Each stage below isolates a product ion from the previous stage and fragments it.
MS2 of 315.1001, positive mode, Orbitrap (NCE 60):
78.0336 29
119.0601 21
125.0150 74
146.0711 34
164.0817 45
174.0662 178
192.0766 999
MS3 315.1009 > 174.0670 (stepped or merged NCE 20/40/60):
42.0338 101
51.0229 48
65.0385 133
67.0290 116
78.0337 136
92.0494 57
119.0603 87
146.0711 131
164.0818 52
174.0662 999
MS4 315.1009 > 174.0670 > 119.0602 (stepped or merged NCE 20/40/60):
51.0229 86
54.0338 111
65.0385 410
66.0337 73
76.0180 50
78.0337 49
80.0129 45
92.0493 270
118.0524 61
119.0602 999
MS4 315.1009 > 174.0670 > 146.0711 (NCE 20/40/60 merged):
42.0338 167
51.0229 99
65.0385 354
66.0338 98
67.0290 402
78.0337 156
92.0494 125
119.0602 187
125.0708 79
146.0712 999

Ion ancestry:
C16H16ClN4O+ -(C7H8ClN)-> C9H8N3O+ -(C2HNO)-> C7H7N2+
C16H16ClN4O+ -(C7H8ClN)-> C9H8N3O+ -(CO)-> C8H8N3+
- Adduct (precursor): [M+H]+
- Which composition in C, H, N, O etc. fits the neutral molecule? C16H15ClN4O
- Structure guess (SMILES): Cc1cc(C)n2ncc(C(=O)NCc3ccc(Cl)cc3)c2n1
